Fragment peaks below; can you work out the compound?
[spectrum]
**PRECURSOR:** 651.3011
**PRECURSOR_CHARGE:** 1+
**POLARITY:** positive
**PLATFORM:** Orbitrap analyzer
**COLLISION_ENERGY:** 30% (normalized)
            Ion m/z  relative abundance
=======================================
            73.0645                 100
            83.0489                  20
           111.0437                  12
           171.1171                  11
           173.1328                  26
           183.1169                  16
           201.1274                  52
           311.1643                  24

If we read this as [M+H]+, the neutral should be 651.3011 - 1.0073 = 650.2938 Da.
The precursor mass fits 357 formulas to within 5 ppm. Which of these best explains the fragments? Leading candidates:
C33H46O13 0.0 ppm, 100%
C29H42F4N4O8 -0.1 ppm, 100%
C39H43F4O2P +0.2 ppm, 100%
Tie-break: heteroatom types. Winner C33H46O13 (0.0 ppm, RDBE 11); runner-up C29H42F4N4O8 needs more element kinds.
Observed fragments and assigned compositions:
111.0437 C6H7O2+, loss of C27H40O11
83.0489 C5H7O+, loss of C28H40O12
73.0645 C4H9O+, loss of C29H38O12
Bond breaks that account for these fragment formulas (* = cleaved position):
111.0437 *C1CC2C=COC2O1
73.0645 *OC(*)(C)CC
Structure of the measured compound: Clerodendrin b acetate, C33H46O13, CCC(C)(OC(C)=O)C(=O)OC1C(OC(C)=O)CC2C(C)(C3CC4C=COC4O3)C(C)CC(OC(C)=O)C2(COC(C)=O)C12CO2.
